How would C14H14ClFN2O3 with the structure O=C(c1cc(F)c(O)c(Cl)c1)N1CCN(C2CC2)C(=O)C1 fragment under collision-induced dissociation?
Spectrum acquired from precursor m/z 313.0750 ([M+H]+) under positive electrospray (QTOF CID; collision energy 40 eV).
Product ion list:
High (30-100%)	172.980 [C7H3ClFO2+]
Mid (5-30%)	144.986 [C6H3ClFO+] 116.991 [C5H3ClF+]
Low (0-5%)	256.054 [C12H12ClFNO2+] 216.023 [C9H8ClFNO2+] 113.107 [C6H13N2+] 112.100 [C6H12N2+] 84.081 [C5H10N+]
Collision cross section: 172.8
